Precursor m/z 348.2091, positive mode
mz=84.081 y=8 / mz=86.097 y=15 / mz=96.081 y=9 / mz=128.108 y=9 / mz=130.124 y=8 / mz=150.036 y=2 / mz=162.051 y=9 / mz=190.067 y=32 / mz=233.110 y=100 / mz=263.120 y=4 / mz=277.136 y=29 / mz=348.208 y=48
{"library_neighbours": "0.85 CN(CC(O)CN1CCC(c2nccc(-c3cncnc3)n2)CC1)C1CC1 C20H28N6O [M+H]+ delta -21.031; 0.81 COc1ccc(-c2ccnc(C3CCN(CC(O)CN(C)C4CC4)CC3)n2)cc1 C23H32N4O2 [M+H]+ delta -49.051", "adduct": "[M+H]+", "neutral_mass": "347.2009", "formula": "C19H26FN3O2", "precursor_ion": "C19H27FN3O2+", "diagnostic_ions": "84.081 = tetrahydropyridinium (piperidine type)", "groups": "alcohol; tertiary amine; benzene ring; piperidine; aryl fluoride", "smiles": "CN(CC(O)CN1CCC(c2noc3cc(F)ccc23)CC1)C1CC1", "name": "1-[cyclopropyl(methyl)amino]-3-[4-(6-fluoro-1,2-benzoxazol-3-yl)piperidin-1-yl]propan-2-ol", "instrument": "Bruker timsTOF Pro 2", "collision_energy": "20/40/60 eV combined"}
